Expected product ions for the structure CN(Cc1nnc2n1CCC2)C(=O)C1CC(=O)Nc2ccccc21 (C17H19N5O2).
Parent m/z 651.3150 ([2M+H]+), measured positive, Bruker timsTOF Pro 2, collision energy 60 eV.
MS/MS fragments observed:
INTENSE, over 30%	153.114 [C7H13N4+]
MODERATE, 5 to 30%	326.162 [C17H20N5O2+], 204.089 [C9H10N5O+], 151.099 [C7H11N4+], 110.071 [C5H8N3+], 110.068
FAINT, up to 5%	308.153 [C17H18N5O+]
Ion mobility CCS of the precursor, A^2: 245.1
